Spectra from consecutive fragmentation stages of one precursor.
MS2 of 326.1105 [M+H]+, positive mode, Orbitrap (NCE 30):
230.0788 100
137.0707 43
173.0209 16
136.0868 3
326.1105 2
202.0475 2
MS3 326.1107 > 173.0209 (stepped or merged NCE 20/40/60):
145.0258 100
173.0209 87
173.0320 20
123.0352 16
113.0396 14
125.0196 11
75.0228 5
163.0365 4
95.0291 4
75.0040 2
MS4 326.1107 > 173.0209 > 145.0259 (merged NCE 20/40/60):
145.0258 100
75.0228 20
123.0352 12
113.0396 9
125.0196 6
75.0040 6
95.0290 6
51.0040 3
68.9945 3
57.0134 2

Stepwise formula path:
C15H15F3N3O2+ -(C7H11N3O)-> C8H4F3O+ -(CO)-> C7H4F3+
Q: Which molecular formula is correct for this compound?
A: C15H14F3N3O2
Q: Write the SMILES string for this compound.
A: C(CCn1ncccc1=O)NC(=O)c1ccc(C(F)(F)F)cc1
